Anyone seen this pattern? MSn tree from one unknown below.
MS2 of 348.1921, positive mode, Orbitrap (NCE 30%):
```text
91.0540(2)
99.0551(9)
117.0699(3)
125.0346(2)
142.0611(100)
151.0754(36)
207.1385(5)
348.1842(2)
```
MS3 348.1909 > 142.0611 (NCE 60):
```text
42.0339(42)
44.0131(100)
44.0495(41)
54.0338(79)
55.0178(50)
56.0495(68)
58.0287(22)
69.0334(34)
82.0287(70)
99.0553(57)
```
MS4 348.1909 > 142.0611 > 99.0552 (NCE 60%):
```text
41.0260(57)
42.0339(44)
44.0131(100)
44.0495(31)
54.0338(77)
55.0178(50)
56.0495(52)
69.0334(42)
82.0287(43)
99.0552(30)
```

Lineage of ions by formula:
C18H26N3O4+ -(C13H18O2)-> C5H8N3O2+ -(CHNO)-> C4H7N2O+
- Selected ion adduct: [M+H]+
- Formula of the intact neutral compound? C18H25N3O4
- SMILES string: CCCCOc1ccc(C(C)NC(=O)c2cc(=O)[nH]n2C)cc1OC
